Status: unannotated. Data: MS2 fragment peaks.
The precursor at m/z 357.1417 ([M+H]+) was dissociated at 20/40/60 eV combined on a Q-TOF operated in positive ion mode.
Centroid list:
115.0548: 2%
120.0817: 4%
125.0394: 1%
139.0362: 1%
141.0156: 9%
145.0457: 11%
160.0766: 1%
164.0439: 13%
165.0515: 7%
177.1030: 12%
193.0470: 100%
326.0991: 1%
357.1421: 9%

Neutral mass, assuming [M+H]+: 357.1417 - 1.0073 = 356.1344 Da.
80 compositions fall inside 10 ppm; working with C20H18F2N2O2 (+2.2 ppm; RDBE 12).
With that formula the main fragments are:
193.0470 C11H7F2O+, loss of C9H12N2O
165.0515 C10H7F2+, loss of C10H12N2O2
164.0439 C10H6F2+, loss of C10H13N2O2
These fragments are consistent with 3-({[5-(2,6-difluorophenyl)furan-2-yl]methyl}amino)-N,2-dimethylbenzamide, C20H18F2N2O2 (CNC(=O)c1cccc(NCc2ccc(-c3c(F)cccc3F)o2)c1C).
